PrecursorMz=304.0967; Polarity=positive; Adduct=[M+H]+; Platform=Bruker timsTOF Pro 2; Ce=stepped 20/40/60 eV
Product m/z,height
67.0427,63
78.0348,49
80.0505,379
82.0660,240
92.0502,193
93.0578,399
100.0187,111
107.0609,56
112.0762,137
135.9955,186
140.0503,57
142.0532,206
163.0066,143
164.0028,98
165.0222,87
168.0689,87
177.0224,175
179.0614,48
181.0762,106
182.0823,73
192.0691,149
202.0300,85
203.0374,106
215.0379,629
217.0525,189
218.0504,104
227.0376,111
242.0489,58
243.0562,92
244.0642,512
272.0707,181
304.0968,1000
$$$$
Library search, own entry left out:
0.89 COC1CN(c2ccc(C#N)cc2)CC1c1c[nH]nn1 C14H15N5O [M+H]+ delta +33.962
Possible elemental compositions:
C10H23FNO2PS2 (+0.8 ppm), C14H14ClN5O (+2.4 ppm), C13H18ClNO5 (+6.8 ppm); 53 CHNOPSFCl formulas within 10 ppm
Which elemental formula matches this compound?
C14H14ClN5O
Interpret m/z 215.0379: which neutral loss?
C2H7N3O
Which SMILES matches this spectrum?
N1(c2ccc(C#N)c(Cl)c2)CC(OC)C(c2c[nH]nn2)C1
